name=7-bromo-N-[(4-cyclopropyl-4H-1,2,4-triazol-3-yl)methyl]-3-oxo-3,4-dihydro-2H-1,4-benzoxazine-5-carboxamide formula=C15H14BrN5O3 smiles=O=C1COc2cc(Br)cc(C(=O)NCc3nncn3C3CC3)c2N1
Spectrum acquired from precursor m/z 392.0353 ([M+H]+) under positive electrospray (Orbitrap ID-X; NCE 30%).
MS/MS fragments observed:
m/z | 139.098 | 122.071 | 253.945 | 110.071 | 392.035
Int. | 100 | 7 | 6 | 3 | 3
